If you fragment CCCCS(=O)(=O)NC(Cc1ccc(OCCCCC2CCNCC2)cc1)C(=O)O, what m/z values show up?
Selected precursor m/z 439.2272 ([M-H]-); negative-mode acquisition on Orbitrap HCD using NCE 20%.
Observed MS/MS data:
x = 121.033 rel = 186, x = 136.043 rel = 28, x = 302.175 rel = 28, x = 319.202 rel = 255, x = 439.226 rel = 999
